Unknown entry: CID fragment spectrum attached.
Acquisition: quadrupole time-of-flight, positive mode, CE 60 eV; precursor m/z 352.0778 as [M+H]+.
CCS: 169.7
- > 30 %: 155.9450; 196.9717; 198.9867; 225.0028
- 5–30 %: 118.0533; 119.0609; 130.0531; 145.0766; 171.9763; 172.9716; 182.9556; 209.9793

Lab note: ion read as [M+H]+, so M = 352.0778 - 1.0073 = 351.0705 Da.
Elemental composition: C14H18BrN5O, +3.0 ppm, RDBE 8.
Sub-formulas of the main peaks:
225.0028 C9H10BrN2+, loss of C5H9N3O
209.9793 C8H7BrN2+, loss of C6H12N3O
198.9867 C7H8BrN2+, loss of C7H11N3O
196.9717 C7H6BrN2+, loss of C7H13N3O
155.9450 C5H3BrN+, loss of C9H16N4O
145.0766 C9H9N2+, loss of C5H10BrN3O
119.0609 C7H7N2+, loss of C7H12BrN3O
Give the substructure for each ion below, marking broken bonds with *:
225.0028 *CCN(CC*)c1ncccc1Br
155.9450 *c1ncccc1Br
Best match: Cc1noc(C(C)N2CCN(c3ncccc3Br)CC2)n1 [C14H18BrN5O]
Stereochemistry: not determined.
